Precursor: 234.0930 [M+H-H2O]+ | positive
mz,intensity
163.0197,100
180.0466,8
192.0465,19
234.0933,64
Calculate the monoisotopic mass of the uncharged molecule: 251.0958
Predicted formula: C13H14FNO3
In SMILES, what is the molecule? CC(CO)CNC(=O)c1cc2cccc(F)c2o1
Which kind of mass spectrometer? Bruker timsTOF Pro 2
Which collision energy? 20 eV
Collision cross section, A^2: 148.6
